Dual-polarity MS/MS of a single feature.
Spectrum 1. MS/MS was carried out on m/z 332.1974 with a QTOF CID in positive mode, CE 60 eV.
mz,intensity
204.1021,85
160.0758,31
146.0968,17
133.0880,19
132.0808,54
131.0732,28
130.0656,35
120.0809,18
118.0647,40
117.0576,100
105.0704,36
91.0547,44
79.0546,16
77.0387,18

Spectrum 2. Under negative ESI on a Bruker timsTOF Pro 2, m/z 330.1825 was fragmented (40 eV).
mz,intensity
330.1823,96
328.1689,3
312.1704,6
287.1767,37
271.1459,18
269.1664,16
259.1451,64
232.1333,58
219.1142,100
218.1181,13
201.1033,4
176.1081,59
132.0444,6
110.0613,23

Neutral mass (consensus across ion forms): 331.1901 from 332.1974 as [M+H]+, 331.1898 from 330.1825 as [M-H]-
Empirical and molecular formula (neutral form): C18H25N3O3
Label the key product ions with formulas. from the [M+H]+ precursor, 204.1021 C12H14NO2+; 132.0808 C9H10N+; 130.0656 C9H8N+; 117.0576 C8H7N+; 91.0547 C7H7+
What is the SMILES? Cc1cc(C(=O)NC2CCC(=O)NC2C)ccc1N1CCOCC1
